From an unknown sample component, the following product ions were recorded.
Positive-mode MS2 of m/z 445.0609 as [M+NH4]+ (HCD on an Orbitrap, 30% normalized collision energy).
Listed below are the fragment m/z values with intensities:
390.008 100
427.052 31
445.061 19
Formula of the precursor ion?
C16H17BrF3N6O+
Top-ranked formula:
C16H13BrF3N5O
Total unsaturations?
11
What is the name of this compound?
3-bromo-N-(cyanomethyl)-5-phenyl-7-(trifluoromethyl)-4,5,6,7-tetrahydropyrazolo[1,5-a]pyrimidine-2-carboxamide
Deduced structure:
N#CCNC(=O)c1nn2c(c1Br)NC(c1ccccc1)CC2C(F)(F)F
